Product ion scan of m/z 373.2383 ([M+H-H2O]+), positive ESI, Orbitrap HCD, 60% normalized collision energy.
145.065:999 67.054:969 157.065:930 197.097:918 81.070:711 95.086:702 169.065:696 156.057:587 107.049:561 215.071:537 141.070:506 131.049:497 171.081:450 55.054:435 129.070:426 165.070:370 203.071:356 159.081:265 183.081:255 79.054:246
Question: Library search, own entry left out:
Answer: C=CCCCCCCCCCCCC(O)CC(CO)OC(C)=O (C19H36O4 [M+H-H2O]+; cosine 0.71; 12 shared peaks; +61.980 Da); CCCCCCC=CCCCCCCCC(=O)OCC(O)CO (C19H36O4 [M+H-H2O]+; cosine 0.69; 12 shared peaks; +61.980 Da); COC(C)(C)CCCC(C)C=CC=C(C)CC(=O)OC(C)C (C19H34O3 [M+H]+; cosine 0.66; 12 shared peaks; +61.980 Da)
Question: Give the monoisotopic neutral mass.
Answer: 390.2406
Question: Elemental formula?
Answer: C23H34O5
Question: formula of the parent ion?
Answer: C23H33O4+
Question: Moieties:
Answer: carboxylic acid, alcohol, benzene ring
Question: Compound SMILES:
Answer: CCCCCC(O)CCC1C(O)CC2Cc3c(cccc3OCC(=O)O)CC21
Question: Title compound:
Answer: Treprostinil
